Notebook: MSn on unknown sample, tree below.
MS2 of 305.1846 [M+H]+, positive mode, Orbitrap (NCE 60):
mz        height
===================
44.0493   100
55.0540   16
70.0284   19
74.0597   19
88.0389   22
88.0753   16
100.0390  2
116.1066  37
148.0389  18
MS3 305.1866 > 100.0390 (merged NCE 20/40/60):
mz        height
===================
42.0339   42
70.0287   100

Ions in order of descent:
C17H25N2O3+ -(C13H19NO)-> C4H6NO2+
Q: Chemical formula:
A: C17H24N2O3
Q: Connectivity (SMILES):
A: CC1CCOCCN1C(=O)Nc1cccc2c1OC(C)(C)C2
